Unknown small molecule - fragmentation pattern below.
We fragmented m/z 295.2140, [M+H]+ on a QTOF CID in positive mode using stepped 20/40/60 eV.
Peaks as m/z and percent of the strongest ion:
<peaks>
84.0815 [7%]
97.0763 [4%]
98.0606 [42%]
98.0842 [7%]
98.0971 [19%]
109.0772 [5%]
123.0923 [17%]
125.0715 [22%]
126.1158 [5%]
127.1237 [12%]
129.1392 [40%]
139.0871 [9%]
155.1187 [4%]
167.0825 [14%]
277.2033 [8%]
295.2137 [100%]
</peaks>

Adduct [M+H]+ -> M = 295.2140 - 1.0073 = 294.2067 Da
Within 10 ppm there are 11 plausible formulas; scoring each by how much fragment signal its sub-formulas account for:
C8H26N10S +1.6 ppm, 50%
C15H26N4O2 +3.9 ppm, 98%
C10H24F2N8 -8.4 ppm, 43%
C8H23FN10O +9.1 ppm, 65%
C20H26N2 -9.8 ppm, 51%
Peak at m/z 167.0825: consistent with C8H11N2O2+ from C15H26N4O2, impossible for C8H23FN10O.
C15H26N4O2 was retained as the molecular formula: +3.9 ppm, RDBE 5, best fragment agreement.
Taking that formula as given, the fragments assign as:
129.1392 C7H17N2+, loss of C8H10N2O2
125.0715 C6H9N2O+, loss of C9H18N2O
123.0923 C7H11N2+, loss of C8H16N2O2
98.0971 C6H12N+, loss of C9H15N3O2
98.0606 C5H8NO+, loss of C10H19N3O
Substructure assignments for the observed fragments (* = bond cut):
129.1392 *N1CCN(C)CC1CC
125.0715 *Oc1c(C)nn(C)c1C
98.0971 *CN(C)CC(*)CC
Best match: CCC1CN(C)CCN1C(=O)COc1c(C)nn(C)c1C [C15H26N4O2]
